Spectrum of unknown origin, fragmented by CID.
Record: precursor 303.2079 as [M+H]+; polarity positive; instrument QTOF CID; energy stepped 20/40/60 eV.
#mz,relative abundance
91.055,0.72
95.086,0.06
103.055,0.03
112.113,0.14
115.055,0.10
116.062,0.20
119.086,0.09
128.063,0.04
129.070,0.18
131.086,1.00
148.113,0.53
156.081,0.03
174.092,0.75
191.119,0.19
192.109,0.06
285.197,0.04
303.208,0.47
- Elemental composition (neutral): C18H26N2O2
- Name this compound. N-[2-(2-hydroxyethyl)cyclopentyl]-2,3,4,5-tetrahydro-1H-3-benzazepine-3-carboxamide
- Structure, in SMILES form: O=C(NC1CCCC1CCO)N1CCc2ccccc2CC1
